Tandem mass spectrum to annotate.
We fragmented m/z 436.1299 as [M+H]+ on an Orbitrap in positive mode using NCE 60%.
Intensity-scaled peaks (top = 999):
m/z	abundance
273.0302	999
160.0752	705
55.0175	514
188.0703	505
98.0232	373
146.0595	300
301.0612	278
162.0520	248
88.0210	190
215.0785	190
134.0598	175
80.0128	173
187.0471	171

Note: [M+H]+ assumed; M = 436.1299 - 1.0073 = 435.1226 Da.
Mass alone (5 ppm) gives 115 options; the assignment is C21H20F3N3O2S, error -0.5 ppm, RDBE 12.
Explained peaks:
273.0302 C11H8F3N2OS+, loss of C10H13NO
188.0703 C11H10NO2+, loss of C10H11F3N2S
160.0752 C10H10NO+, loss of C11H11F3N2OS
98.0232 C4H4NO2+, loss of C17H17F3N2S
55.0175 C3H3O+, loss of C18H18F3N3OS
Bond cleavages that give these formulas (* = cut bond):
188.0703 *C(=O)C(*)CC(=O)Nc1cccc(C)c1
160.0752 *C(*)CC(=O)Nc1cccc(C)c1
Answer: C21H20F3N3O2S, CCN1C(=O)C(CC(=O)Nc2cccc(C)c2)SC1=Nc1cccc(C(F)(F)F)c1
